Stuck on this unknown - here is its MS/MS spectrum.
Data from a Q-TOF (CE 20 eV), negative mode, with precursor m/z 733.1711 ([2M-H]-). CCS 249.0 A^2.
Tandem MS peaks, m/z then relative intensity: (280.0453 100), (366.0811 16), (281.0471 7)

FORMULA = C17H18FNO5S
SMILES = CN(c1ccccc1)S(=O)(=O)c1ccc(OCCCC(=O)O)c(F)c1
NAME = 4-{2-fluoro-4-[methyl(phenyl)sulfamoyl]phenoxy}butanoic acid
